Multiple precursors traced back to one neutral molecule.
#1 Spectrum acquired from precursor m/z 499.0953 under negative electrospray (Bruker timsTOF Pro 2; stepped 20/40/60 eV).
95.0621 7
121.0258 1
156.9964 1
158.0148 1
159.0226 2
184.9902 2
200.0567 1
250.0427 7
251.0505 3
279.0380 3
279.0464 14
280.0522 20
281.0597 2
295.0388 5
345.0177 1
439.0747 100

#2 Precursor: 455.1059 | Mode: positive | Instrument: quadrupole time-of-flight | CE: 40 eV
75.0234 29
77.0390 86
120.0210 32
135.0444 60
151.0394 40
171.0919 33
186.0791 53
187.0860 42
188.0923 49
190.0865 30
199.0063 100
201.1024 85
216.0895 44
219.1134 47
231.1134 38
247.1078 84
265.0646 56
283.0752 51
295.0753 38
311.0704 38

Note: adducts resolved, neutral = 454.0971 from 499.0953 as [M+HCOO]-, 454.0986 from 455.1059 as [M+H]+.
What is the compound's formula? C18H22N4O6S2
For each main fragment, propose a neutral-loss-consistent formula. from the [M+H]+ precursor, 283.0752 C12H15N2O4S+, 265.0646 C12H13N2O3S+, 199.0063 C8H7O4S+, 135.0444 C8H7O2+, 77.0390 C6H5+
Candidate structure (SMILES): COc1cc(OC)c(S(=O)(=O)n2nc(C)cc2C)cc1S(=O)(=O)n1nc(C)cc1C
